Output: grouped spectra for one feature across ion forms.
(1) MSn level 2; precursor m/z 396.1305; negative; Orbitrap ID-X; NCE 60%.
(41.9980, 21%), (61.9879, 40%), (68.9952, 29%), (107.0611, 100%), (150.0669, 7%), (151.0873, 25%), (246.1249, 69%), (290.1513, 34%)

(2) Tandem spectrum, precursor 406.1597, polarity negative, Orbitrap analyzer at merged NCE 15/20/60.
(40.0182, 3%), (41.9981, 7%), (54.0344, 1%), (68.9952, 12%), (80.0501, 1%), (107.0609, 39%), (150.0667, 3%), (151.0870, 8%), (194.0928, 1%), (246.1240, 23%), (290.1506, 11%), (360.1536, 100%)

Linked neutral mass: 361.1611 from 396.1305 as [M+Cl]-; 361.1615 from 406.1597 as [M+HCOO]-
1. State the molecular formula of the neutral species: C16H22F3N3O3
2. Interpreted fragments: from the [M+Cl]- precursor, 290.1513 C15H20N3O3-, 246.1249 C13H16N3O2-, 151.0873 C8H11N2O-, 107.0611 C6H7N2-, 68.9952 CF3-
3. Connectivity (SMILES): CC1Cc2c(C(=O)NC3CCC(O)(C(F)(F)F)CC3)n[nH]c2C(C)O1
